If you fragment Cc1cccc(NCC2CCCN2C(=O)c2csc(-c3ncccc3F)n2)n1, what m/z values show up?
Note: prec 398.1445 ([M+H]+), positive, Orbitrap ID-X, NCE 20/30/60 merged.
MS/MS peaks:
67.0539 34 C5H7+
84.0803 34 C5H10N+
109.0757 20 C6H9N2+
110.0596 35 C6H8NO+
121.0756 29 C7H9N2+
147.0915 21 C9H11N2+
179.0074 105 C8H4FN2S+
189.0477 26
197.0176 26
207.0136 100
225.0130 999
236.0289 58 C10H7FN3OS+
290.0762 260 C14H13FN3OS+
380.1339 348 C20H19FN5S+
398.1447 128 C20H21FN5OS+
